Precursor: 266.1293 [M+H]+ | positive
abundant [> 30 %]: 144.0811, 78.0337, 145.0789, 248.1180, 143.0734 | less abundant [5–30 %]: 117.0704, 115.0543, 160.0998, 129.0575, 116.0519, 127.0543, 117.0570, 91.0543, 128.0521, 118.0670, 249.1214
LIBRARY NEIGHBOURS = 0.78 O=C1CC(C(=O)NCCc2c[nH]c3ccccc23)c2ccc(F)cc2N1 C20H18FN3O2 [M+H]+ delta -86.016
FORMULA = C16H15N3O
FRAGMENTS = 248.1180 C16H14N3+; 144.0811 C10H10N+; 143.0734 C10H9N+; 115.0543 C9H7+; 78.0337 C5H4N+
SMILES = CCn1ccc2cc(NC(=O)c3ccccn3)ccc21
NAME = N-(1-ethyl-1H-indol-5-yl)pyridine-2-carboxamide
INSTRUMENT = Bruker timsTOF Pro 2
COLLISION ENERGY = 40 eV
CCS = 163.7
